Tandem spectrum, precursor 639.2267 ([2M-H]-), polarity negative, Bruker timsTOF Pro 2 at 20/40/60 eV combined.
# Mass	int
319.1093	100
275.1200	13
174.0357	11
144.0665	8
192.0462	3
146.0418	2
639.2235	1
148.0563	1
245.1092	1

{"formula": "C16H17FN2O4", "fragments": "275.1200 C15H16FN2O2-; 174.0357 C10H5FNO-; 144.0665 C6H10NO3-", "groups": "carboxylic acid, amide, benzene ring, indole, morpholine, aryl fluoride", "smiles": "O=C(O)CC1CN(C(=O)Cc2c[nH]c3cc(F)ccc23)CCO1"}
